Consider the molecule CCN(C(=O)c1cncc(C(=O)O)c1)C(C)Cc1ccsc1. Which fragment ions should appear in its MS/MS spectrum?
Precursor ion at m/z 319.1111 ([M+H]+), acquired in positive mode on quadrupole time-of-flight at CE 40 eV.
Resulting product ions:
	68.0500   3 "C4H6N+"
	78.0345   2 "C5H4N+"
	97.0111   51 "C5H5S+"
	106.0289   2 "C6H4NO+"
	122.0239   15 "C6H4NO2+"
	124.0394   9 "C6H6NO2+"
	125.0423   23 "C7H9S+"
	150.0189   30 "C7H4NO3+"
	152.0347   100 "C7H6NO3+"
	167.0453   3 "C7H7N2O3+"
	168.0845   20 "C9H14NS+"
	195.0771   10 "C9H11N2O3+"
